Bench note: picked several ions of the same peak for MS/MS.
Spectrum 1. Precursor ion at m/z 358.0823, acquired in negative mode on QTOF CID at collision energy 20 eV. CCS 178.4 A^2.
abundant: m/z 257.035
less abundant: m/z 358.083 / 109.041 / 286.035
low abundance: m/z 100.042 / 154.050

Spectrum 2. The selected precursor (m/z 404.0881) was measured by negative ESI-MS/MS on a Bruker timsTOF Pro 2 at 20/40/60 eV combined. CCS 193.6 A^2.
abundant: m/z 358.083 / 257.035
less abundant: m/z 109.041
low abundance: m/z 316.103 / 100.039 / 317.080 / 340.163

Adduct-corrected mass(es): 359.0896 from 358.0823 as [M-H]-; 359.0899 from 404.0881 as [M+HCOO]-.
FORMULA: C15H13F4N3O3
FRAGMENTS: from the [M+HCOO]- precursor, 358.083 C15H12F4N3O3-
SMILES: CC(=O)N1CC(O)CC1c1nc(-c2cc(F)ccc2C(F)(F)F)no1
